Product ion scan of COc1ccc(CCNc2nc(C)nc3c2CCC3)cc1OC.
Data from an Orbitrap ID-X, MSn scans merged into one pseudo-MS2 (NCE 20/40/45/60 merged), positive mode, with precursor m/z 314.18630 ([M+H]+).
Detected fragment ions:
intense (> 30 %): 314.18664 [C18H24N3O2+]. moderate (5–30 %): 80.04932; 150.06759 [C9H10O2+]; 150.10249 [C8H12N3+]; 162.10257 [C9H12N3+]; 163.11042 [C9H13N3+]; 165.09109 [C10H13O2+]; 298.15529 [C17H20N3O2+].
